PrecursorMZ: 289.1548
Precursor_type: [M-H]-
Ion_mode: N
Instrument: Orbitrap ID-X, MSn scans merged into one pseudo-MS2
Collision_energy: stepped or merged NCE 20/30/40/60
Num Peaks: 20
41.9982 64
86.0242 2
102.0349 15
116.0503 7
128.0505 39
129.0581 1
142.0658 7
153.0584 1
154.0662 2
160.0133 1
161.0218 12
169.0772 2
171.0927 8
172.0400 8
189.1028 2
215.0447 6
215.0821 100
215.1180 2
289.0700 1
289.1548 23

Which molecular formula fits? C16H22N2O3. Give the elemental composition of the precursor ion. C16H21N2O3-. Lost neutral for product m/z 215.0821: C4H10O. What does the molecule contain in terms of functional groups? alcohol, carbamate, benzene ring, indole. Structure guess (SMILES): CC(C)(C)OC(=O)NC(CO)Cc1c[nH]c2ccccc12. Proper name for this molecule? Boc-d-tryptophanol.
